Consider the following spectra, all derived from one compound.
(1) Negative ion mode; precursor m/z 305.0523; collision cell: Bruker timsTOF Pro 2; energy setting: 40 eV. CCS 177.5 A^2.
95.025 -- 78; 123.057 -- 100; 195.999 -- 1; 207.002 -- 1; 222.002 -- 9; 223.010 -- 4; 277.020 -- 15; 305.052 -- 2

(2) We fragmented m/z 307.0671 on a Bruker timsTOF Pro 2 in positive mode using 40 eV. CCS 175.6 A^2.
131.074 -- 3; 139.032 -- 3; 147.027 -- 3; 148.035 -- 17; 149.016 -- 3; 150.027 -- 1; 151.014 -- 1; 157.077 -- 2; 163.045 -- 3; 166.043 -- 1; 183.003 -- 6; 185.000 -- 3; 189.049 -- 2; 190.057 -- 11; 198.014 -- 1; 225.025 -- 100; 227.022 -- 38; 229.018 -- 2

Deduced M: 306.0596 from 305.0523 as [M-H]-, 306.0598 from 307.0671 as [M+H]+.
1. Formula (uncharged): C15H15ClN2OS
2. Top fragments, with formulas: from the [M+H]+ precursor, 225.025 C10H10ClN2S+; 190.057 C10H10N2S+
3. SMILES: N(C(=O)C1CCC1)c1nc(-c2ccc(Cl)cc2)c(C)s1
